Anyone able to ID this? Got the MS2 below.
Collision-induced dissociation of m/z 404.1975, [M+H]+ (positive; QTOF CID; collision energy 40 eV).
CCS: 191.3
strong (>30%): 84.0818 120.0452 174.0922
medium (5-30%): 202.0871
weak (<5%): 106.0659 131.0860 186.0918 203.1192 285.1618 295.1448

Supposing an [M+H]+ ion, M works out to 404.1975 - 1.0073 = 403.1902 Da.
Candidates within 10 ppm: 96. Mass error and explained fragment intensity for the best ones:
C17H25N9OS -0.1 ppm, 100%
C21H26FN3O4 -1.3 ppm, 100%
C24H25N3O3 +1.6 ppm, 100%
C14H23F2N9O3 +2.6 ppm, 100%
C16H29N5O5S +3.2 ppm, 100%
Fragment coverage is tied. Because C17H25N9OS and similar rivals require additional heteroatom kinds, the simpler C24H25N3O3 is chosen (+1.6 ppm; RDBE 14).
Going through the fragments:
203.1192 C12H15N2O+, loss of C12H11NO2
202.0871 C12H12NO2+, loss of C12H14N2O
174.0922 C11H12NO+, loss of C13H14N2O2
120.0452 C7H6NO+, loss of C17H20N2O2
84.0818 C5H10N+, loss of C19H16N2O3; tetrahydropyridinium (piperidine type)
Rough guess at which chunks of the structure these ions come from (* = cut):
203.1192 *N1CCCCC1c1nc2ccccc2o1
202.0871 *C(=O)Cc1ccc(N2CCCC2=O)cc1
174.0922 *Cc1ccc(N2CCCC2=O)cc1
120.0452 *c1nc2ccccc2o1
Formula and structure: C24H25N3O3; O=C1CCCN1c1ccc(CC(=O)N2CCCCC2c2nc3ccccc3o2)cc1
Isomeric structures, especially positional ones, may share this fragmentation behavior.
